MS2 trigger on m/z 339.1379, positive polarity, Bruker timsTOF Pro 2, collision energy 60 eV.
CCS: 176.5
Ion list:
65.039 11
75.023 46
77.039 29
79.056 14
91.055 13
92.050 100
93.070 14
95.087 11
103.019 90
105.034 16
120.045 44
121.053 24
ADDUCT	[M+H]+
FORMULA	C16H22N2O4S
SMILES	C12(CCOCC1)CCN(S(=O)(=O)c1cccc(C(N)=O)c1)C2C
NAME	3-({1-methyl-8-oxa-2-azaspiro[4.5]decan-2-yl}sulfonyl)benzamide
